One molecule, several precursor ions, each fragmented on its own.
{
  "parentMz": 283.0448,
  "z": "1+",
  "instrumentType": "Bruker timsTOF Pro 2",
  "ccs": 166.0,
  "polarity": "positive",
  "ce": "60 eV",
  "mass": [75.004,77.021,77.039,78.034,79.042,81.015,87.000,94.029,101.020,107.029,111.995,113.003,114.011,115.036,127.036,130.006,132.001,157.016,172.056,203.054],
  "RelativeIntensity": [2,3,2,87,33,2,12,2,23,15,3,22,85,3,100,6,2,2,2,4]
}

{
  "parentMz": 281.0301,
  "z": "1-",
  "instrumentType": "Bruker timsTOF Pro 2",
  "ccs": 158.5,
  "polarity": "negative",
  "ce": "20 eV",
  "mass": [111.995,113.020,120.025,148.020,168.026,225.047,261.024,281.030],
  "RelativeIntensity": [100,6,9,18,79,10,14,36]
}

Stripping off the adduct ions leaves 282.0375 from 283.0448 as [M+H]+, 282.0374 from 281.0301 as [M-H]-.
formula	C13H9ClF2N2O
fragments	from the [M+H]+ precursor, 127.036 C7H5F2+; 114.011 C5H5ClN+; 107.029 C7H4F+; 79.042 C5H5N+; 78.034 C5H4N+
name	3-chloro-N-[(2,4-difluorophenyl)methyl]pyridine-4-carboxamide
smiles	O=C(NCc1ccc(F)cc1F)c1ccncc1Cl
